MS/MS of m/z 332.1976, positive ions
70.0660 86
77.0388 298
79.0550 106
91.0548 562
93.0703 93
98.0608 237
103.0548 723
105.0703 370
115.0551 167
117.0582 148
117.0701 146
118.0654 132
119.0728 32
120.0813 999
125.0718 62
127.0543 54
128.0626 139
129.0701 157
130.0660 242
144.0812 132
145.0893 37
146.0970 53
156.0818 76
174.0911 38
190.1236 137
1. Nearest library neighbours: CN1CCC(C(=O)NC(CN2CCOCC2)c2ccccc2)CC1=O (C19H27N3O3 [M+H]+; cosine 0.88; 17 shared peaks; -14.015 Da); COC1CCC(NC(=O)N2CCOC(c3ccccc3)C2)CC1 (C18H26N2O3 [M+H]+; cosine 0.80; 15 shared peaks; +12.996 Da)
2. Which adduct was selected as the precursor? [M+H]+
3. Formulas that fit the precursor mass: C18H25N3O3 (+2.2 ppm), C17H30ClNO3 (-3.3 ppm), C12H26N7O2P (+5.3 ppm); 24 CHNOPSFCl formulas within 10 ppm
4. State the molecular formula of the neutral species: C18H25N3O3
5. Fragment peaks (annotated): 120.0813 C8H10N+, 103.0548 C8H7+, 91.0548 C7H7+
6. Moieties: amide, lactam, tertiary amine, benzene ring, morpholine
7. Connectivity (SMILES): CN1CC(C(=O)NC(CN2CCOCC2)c2ccccc2)CC1=O
8. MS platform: Bruker timsTOF Pro 2
9. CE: 60 eV
10. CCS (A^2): 179.8
